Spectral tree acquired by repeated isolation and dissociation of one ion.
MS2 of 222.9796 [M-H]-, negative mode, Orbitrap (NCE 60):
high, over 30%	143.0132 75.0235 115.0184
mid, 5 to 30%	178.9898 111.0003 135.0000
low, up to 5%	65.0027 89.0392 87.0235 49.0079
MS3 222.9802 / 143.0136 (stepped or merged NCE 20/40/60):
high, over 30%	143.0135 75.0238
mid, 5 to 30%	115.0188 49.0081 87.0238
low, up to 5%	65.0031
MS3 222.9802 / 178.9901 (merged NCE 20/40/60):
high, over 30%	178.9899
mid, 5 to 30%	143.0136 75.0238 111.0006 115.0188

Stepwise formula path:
C10H4ClO4-, minus CHClO2 gives C9H3O2-
C10H4ClO4-, minus CO2 gives C9H4ClO2-
Deduce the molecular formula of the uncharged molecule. C10H5ClO4
What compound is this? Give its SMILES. O=C(O)c1cc(=O)c2cc(Cl)ccc2o1
